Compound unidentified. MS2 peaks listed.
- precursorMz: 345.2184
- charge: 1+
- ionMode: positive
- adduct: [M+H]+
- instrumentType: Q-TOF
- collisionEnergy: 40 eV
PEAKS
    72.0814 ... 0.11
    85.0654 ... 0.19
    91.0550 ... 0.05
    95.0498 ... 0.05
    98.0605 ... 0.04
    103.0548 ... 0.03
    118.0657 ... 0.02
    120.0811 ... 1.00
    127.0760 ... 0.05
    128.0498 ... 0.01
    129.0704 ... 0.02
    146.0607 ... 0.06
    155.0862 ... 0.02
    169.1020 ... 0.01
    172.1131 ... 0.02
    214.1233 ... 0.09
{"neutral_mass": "344.2100", "precursor_ion": "C20H29N2O3+", "fragments": "120.0811 C8H10N+; 85.0654 C5H9O+; 72.0814 C4H10N+", "diagnostic_ions": "120.0811 = phenylalanine immonium, 91.0550 = benzyl/tropylium", "formula": "C20H28N2O3", "rdbe": "8", "groups": "amide; methoxy; benzene ring; pyrrolidine", "smiles": "O=C(C(Cc1ccccc1)NC(=O)CC1(OC)CCC1)N1CCCC1"}
